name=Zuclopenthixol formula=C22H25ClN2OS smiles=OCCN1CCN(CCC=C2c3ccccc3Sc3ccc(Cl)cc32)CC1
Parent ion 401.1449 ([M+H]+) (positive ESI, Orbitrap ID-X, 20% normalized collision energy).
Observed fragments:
401.1453 100 C22H26ClN2OS+
356.1100 3 C20H21ClN2S+
273.0503 6 C16H14ClS+
271.0341 6 C16H12ClS+
231.0032 3 C13H8ClS+
128.0939 14 C6H12N2O+
100.0752 7 C5H10NO+
